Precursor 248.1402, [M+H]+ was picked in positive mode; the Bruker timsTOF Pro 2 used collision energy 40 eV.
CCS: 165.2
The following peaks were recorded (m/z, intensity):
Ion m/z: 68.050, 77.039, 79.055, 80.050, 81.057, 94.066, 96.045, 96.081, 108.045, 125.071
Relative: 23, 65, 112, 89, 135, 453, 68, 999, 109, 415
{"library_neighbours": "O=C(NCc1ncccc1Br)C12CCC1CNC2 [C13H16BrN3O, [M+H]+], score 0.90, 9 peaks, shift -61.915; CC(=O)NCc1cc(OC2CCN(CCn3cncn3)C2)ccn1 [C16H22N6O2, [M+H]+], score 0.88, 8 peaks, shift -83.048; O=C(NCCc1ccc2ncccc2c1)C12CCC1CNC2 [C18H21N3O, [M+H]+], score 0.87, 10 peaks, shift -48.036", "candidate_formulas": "C10H18FN3O3 (-1.2 ppm), C13H17N3O2 (+3.4 ppm), C8H18ClN7 (+6.9 ppm); 6 CHNOPSFCl formulas within 10 ppm", "formula": "C13H17N3O2", "rdbe": "7", "smiles": "O=C(NCc1cncc(O)c1)C12CCC1CNC2"}
